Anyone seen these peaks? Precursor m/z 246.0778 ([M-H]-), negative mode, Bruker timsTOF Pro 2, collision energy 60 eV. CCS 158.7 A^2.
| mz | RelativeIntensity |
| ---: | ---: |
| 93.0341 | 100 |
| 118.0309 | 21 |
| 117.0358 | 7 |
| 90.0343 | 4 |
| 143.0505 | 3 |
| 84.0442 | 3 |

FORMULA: C13H13NO4
GROUPS: carboxylic acid; amide; benzene ring
SMILES: O=C(O)C1(C(=O)NC2COc3ccccc32)CC1
